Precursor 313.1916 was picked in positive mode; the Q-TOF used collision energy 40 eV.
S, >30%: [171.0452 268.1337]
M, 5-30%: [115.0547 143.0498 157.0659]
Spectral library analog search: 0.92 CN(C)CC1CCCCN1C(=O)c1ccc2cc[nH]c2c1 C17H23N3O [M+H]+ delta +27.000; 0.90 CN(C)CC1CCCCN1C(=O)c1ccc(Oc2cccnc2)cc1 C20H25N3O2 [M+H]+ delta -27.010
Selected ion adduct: [M+H]+
Q: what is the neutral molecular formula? C19H24N2O2
Predicted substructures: amide; tertiary amine; benzene ring; piperidine; furan
Write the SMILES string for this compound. CN(C)CC1CCCCN1C(=O)c1cccc(-c2ccoc2)c1
What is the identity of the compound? ({1-[3-(furan-3-yl)benzoyl]piperidin-2-yl}methyl)dimethylamine
